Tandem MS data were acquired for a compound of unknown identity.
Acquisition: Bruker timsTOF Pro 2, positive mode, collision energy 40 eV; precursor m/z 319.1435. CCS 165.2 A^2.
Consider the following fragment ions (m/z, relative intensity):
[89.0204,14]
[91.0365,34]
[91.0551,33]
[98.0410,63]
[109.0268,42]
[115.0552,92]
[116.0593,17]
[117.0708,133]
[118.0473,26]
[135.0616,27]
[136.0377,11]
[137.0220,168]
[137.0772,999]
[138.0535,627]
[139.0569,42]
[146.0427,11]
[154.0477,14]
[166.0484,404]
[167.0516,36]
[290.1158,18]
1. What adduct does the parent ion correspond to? [M+H]+
2. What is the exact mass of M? 318.1355
3. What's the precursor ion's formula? C15H19F4N2O+
4. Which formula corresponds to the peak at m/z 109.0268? C4H4F3+
5. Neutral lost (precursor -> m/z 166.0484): C9H12FN
6. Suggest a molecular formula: C15H18F4N2O
7. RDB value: 6
8. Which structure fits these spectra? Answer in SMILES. Cc1cc(F)ccc1CCNC(=O)C1CNCC1C(F)(F)F
